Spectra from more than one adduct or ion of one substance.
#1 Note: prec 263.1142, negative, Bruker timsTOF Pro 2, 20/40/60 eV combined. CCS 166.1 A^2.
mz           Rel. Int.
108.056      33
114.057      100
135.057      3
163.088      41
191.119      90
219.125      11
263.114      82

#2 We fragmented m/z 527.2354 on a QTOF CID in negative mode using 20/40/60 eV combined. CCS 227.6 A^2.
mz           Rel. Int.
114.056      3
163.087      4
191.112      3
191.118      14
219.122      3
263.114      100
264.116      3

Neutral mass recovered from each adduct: 264.1215 from 263.1142 as [M-H]-; 264.1213 from 527.2354 as [2M-H]-.
{"formula": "C12H16N4O3", "fragments": "from the [2M-H]- precursor, 263.114 C12H15N4O3-, 114.056 C5H8NO2-", "smiles": "n1nc(C2CC2)cn1CC(=O)N1CCCC1C(=O)O"}
